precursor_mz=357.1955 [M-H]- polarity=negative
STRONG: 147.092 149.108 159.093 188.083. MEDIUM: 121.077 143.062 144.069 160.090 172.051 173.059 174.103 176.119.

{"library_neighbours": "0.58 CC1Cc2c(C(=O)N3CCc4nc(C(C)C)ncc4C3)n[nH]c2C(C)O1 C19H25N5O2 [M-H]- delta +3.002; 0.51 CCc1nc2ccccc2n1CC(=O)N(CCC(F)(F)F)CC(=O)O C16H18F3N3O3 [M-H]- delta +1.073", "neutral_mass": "358.2005", "formula": "C19H26N4O3", "fragments": "188.083 C10H10N3O-; 174.103 C10H12N3-; 159.093 C10H11N2-; 149.108 C9H13N2-; 147.092 C9H11N2-; 144.069 C6H10NO3-; 143.062 C9H7N2-; 121.077 C7H9N2-", "smiles": "CC(C)c1ncc2c(n1)CCN(C(=O)C1CCC(C(=O)O)N1C1CC1)C2", "instrument": "Bruker timsTOF Pro 2", "collision_energy": "60 eV", "ccs": "190.2"}
